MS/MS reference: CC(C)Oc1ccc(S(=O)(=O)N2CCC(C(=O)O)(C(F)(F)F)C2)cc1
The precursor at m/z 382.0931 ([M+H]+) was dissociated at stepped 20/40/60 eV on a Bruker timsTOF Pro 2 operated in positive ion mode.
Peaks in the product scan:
strong (>30%): 93.0340 [C6H5O+] 156.9962 199.0430
medium (5-30%): 109.0291 166.0482 [C6H7F3NO+] 382.0930 [C15H19F3NO5S+]
weak (<5%): 146.0419
